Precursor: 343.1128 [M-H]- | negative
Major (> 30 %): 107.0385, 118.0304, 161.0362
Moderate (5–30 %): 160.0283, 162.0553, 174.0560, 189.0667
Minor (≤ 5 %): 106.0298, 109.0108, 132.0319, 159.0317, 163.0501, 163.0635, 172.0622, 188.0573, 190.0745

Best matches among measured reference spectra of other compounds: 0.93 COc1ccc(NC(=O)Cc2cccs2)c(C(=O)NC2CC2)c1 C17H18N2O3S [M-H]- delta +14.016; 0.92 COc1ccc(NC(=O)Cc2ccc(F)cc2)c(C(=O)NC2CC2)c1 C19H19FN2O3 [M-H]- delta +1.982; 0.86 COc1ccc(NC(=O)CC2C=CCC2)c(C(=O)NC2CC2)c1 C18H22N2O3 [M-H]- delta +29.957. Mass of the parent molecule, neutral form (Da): 344.1195. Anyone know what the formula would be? C18H20N2O3S. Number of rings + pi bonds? 10. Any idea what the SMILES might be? s1c(C)ccc1CC(=O)Nc1ccc(OC)cc1C(=O)NC1CC1. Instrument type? Bruker timsTOF Pro 2. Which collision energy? 60 eV. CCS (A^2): 187.7.
